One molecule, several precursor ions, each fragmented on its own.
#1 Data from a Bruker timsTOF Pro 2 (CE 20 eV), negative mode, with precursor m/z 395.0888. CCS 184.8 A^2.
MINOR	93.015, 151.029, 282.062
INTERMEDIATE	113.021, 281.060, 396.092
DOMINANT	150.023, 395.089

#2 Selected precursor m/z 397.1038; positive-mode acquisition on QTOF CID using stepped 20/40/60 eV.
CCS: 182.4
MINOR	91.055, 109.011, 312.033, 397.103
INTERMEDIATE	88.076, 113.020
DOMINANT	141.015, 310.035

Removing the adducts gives 396.0961 from 395.0888 as [M-H]-, 396.0965 from 397.1038 as [M+H]+.
FORMULA	C18H18F2N2O4S
FRAGMENTS	from the [M+H]+ precursor, 310.035 C14H10F2NO3S+, 141.015 C7H3F2O+, 113.020 C6H3F2+, 88.076 C4H10NO+
SMILES	O=C(NCc1ccccc1S(=O)(=O)N1CCOCC1)c1cc(F)ccc1F
NAME	2,5-difluoro-N-{[2-(morpholine-4-sulfonyl)phenyl]methyl}benzamide
